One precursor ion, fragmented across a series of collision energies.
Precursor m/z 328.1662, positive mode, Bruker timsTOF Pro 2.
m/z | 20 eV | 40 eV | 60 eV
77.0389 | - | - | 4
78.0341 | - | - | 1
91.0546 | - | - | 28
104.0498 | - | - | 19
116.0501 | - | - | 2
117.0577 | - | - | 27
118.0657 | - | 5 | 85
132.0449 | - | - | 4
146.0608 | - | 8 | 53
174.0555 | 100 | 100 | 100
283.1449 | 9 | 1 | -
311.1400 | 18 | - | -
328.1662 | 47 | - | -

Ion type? [M+H]+. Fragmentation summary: 311.1400 C18H19N2O3+; 174.0555 C10H8NO2+; 146.0608 C9H8NO+; 118.0657 C8H8N+; 117.0577 C8H7N+; 104.0498 C7H6N+; 91.0546 C7H7+. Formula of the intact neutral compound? C18H21N3O3. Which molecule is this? rac-(3aR,6aR)-2-(2-oxo-1,2,3,4-tetrahydroquinoline-6-carbonyl)-octahydrocyclopenta[c]pyrrole-3a-carboxamide. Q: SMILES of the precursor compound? NC(=O)C12CCCC1CN(C(=O)c1ccc3c(c1)CCC(=O)N3)C2.
